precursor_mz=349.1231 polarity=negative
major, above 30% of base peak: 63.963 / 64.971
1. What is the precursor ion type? [M-H]-
2. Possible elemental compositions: C17H22N2O4S (+1.0 ppm), C20H19ClN4 (+1.6 ppm), C10H17ClF2N10 (+2.7 ppm); 80 CHNOPSFCl formulas within 10 ppm
3. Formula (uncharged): C17H22N2O4S
4. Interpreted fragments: 64.971 HO2S-; 63.963 O2S-
5. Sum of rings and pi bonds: 8
6. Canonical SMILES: Cc1cc(C(=O)O)cc(S(=O)(=O)N2CCC(N3CC=CC3)C2)c1C
7. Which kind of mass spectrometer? Bruker timsTOF Pro 2
8. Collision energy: 60 eV
9. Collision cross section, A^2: 183.3
